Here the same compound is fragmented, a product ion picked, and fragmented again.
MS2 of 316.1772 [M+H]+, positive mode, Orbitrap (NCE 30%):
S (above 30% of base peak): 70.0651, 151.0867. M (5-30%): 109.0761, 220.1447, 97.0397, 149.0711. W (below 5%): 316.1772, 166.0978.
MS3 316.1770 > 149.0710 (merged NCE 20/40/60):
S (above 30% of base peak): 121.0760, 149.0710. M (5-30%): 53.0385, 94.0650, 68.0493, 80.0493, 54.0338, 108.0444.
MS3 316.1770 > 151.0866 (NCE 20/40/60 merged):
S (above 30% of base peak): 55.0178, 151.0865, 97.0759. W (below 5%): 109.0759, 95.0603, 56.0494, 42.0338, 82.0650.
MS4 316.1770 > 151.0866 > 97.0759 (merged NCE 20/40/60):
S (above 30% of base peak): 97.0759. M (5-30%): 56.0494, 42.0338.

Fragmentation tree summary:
C16H22N5O2+ -(C8H13N3O)-> C8H9N2O+
C16H22N5O2+ -(C8H11N3O)-> C8H11N2O+ -(C3H2O)-> C5H9N2+
- What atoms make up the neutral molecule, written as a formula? C16H21N5O2
- Connectivity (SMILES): Cc1n[nH]c(C)c1CCC(=O)N1CCC(Oc2cccnn2)C1
